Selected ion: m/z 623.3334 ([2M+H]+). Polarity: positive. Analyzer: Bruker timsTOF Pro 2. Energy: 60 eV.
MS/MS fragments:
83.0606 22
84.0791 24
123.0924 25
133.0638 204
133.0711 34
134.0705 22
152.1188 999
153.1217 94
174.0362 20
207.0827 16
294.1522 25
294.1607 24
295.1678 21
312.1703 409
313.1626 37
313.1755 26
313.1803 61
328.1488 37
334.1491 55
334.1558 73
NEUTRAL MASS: 311.1634
PRECURSOR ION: C36H43N6O4+
FRAGMENTS: 312.1703 C18H22N3O2+, 152.1188 C8H14N3+, 133.0638 C9H9O+
DIAGNOSTIC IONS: 84.0791 = tetrahydropyridinium (piperidine type)
FORMULA: C18H21N3O2
GROUPS: amide, benzene ring, piperidine, pyrazole
SMILES: O=C(Cc1ccc2c(c1)CCO2)N1CCCC(c2ccn[nH]2)C1
